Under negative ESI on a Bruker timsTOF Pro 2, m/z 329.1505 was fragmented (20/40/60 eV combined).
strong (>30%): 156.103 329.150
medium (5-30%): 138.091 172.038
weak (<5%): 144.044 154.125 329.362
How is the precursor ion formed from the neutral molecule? [M-H]-
exact_mass_neutral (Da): 330.1580
Precursor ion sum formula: C18H21N2O4-
Can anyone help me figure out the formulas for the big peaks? 172.038 C10H6NO2-, 156.103 C8H14NO2-, 138.091 C8H12NO-
Which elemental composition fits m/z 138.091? C8H12NO-
Name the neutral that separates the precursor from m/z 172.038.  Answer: C8H15NO2
Formula: C18H22N2O4
Rings/DBs: 9
Notes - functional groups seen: carboxylic acid; amide; lactam; benzene ring; piperidine
Substance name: 3-{1-[2-(1-oxo-2,3-dihydro-1H-isoindol-2-yl)acetyl]piperidin-2-yl}propanoic acid
Best-matching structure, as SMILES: O=C(O)CCC1CCCCN1C(=O)CN1Cc2ccccc2C1=O
